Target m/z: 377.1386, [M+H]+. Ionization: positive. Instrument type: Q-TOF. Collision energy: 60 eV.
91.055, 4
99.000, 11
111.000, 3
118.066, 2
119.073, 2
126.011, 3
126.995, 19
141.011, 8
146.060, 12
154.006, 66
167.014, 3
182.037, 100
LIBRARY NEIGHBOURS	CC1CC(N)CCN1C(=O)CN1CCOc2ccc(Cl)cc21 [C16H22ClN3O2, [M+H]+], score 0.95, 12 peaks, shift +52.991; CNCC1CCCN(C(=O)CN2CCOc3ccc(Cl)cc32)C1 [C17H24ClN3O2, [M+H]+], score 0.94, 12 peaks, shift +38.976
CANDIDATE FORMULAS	C12H25FN2O8S (-0.6 ppm), C11H21ClN10OS (+1.1 ppm), C18H21ClN4O3 (+2.9 ppm), C13H21FN6O4S (-4.2 ppm), C15H20F3N4O2P (+9.9 ppm); 124 CHNOPSFCl formulas within 10 ppm
FORMULA	C18H21ClN4O3
FRAGMENTS	182.037 C9H9ClNO+, 154.006 C7H5ClNO+, 126.995 C6H4ClO+
GROUPS	amide, aniline nitrogen, benzene ring, aryl chloride
SMILES	Cc1nc(C2(NC(=O)CN3CCOc4ccc(Cl)cc43)CCCC2)no1
